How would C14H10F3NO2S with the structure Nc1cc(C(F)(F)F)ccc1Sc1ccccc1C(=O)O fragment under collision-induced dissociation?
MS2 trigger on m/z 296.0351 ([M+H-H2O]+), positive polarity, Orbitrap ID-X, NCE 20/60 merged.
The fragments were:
major (above 30% of base peak): m/z 296.035 [C14H9F3NOS+]
moderate (5-30%): m/z 199.045 [C12H9NS+],217.988,227.040 [C13H9NOS+],276.029 [C14H8F2NOS+]
minor (below 5%): m/z 105.033 [C7H5O+],174.016,228.027 [C13H7FNS+],248.034 [C13H8F2NS+],263.055,264.063
